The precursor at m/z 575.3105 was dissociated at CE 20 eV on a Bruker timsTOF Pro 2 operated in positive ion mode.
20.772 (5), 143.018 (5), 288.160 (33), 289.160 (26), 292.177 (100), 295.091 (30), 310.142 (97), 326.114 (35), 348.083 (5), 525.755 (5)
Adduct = [2M+H]+
Formula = C17H21NO3
Precursor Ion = C34H43N2O6+
Fragments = 288.160 C17H22NO3+
